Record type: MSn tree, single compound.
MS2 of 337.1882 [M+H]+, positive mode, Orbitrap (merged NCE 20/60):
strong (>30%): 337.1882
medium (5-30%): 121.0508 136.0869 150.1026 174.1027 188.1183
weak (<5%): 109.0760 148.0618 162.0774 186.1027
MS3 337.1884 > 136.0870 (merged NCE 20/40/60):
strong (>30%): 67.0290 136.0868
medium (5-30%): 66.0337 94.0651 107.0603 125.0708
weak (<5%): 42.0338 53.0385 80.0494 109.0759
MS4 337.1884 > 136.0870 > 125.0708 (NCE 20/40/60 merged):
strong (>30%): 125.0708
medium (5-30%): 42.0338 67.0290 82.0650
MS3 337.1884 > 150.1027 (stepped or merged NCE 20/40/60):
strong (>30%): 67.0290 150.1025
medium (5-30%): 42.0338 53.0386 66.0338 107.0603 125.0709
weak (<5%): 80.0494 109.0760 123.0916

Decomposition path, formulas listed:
C17H21N8+ -(C10H11N5)-> C7H10N3+
C17H21N8+ -(C9H9N5)-> C8H12N3+
FORMULA: C17H20N8
SMILES: Cc1cc(C)nc(N2CC3CN(c4ccc5nncn5n4)CC3C2)n1
